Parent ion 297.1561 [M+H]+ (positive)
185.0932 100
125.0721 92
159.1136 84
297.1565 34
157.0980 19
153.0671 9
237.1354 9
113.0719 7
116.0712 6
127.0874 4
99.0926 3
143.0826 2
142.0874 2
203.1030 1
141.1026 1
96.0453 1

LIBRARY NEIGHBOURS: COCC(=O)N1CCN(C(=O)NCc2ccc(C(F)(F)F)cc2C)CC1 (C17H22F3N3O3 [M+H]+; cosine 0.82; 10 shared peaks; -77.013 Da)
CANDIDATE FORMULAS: C13H20N4O4 (+1.2 ppm), C10H21FN4O5 (-2.6 ppm), C8H21ClN8O2 (+4.1 ppm), C11H17FN8O (-7.1 ppm); 20 CHNOPSFCl formulas within 10 ppm
FORMULA: C13H20N4O4
SMILES: COCC(=O)N1CCN(C(=O)NCc2cc(C)no2)CC1
INSTRUMENT: Bruker timsTOF Pro 2
COLLISION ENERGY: 20 eV
CCS: 158.0
